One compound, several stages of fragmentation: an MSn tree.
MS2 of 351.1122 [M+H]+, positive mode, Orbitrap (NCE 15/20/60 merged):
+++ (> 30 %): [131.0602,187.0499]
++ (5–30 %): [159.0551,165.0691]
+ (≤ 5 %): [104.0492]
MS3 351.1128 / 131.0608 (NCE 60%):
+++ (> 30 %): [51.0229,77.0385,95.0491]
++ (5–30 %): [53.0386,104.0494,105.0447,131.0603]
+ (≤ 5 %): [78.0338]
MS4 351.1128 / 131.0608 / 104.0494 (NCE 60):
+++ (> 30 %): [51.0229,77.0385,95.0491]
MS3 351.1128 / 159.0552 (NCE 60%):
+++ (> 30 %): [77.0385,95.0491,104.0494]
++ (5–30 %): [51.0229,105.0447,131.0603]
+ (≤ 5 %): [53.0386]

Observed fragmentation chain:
C15H19N4O4S+, minus C7H12N2O4S gives C8H7N2+, minus CHN gives C7H6N+
C15H19N4O4S+, minus C6H12N2O3S gives C9H7N2O+
Question: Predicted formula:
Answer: C15H18N4O4S
Question: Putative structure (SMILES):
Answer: CS(=O)(=O)N1CCN(C(=O)Cn2c(=O)cnc3ccccc32)CC1
